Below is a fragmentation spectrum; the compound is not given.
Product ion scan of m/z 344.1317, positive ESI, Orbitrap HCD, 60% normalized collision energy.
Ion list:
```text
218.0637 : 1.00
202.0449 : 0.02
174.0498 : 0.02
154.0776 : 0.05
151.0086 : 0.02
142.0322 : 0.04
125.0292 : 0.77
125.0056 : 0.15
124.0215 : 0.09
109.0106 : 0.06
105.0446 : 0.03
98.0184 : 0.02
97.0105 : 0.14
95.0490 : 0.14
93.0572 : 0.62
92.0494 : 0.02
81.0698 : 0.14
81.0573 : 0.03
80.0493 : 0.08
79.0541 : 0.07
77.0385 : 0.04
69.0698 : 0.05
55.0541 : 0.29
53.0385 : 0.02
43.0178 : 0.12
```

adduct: [M+H]+
neutral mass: 343.1242
precursor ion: C19H22NO3S+
fragments: 218.0637 C12H12NOS+; 125.0292 C6H7NS+; 125.0056 C6H5OS+; 124.0215 C6H6NS+; 95.0490 C6H7O+; 81.0698 C6H9+; 55.0541 C4H7+; 43.0178 C2H3O+
diagnostic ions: 77.0385 = phenyl
formula: C19H21NO3S
rdbe: 10
groups: benzene ring
smiles: CC1CC(C(=O)N=S(=O)(c2ccccc2)c2ccccc2)CCO1
